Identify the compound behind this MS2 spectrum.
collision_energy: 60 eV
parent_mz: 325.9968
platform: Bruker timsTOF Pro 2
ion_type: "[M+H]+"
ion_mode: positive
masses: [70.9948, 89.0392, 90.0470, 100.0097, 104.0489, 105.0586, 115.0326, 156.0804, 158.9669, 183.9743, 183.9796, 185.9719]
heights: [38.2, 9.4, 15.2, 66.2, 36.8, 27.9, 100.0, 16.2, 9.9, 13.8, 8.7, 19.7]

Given [M+H]+, one obtains M = 325.9968 - 1.0073 = 324.9895 Da.
Allowing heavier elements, C12H12BrN3OS fits at +3.3 ppm (RDBE 8).
Annotated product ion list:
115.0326 C4H7N2S+, loss of C8H6BrNO
105.0586 C7H7N+, loss of C5H6BrN2OS
104.0489 C7H6N+, loss of C5H7BrN2OS
100.0097 C3H4N2S+, loss of C9H9BrNO
90.0470 C7H6+, loss of C5H7BrN3OS
Formula C12H12BrN3OS - structure N(C(=O)c1snnc1CC)c1ccc(Br)c(C)c1.
